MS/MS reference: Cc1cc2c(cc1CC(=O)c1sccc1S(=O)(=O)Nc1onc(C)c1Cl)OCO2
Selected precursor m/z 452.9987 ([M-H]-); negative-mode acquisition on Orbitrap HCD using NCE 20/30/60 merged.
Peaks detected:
strong (>30%): 452.9973 [C18H14ClN2O6S2-] 391.0049 417.0206 [C18H13N2O6S2-] 41.9981
medium (5-30%): 363.9940 131.0012 [C4H4ClN2O-] 52.0188 [C3H2N-] 65.9981 [C3NO-] 257.0267 187.9472 [C5H2NO3S2-]
weak (<5%): 186.9395 284.0372 362.0147 175.0395 310.0529 79.9720 [C4S-]
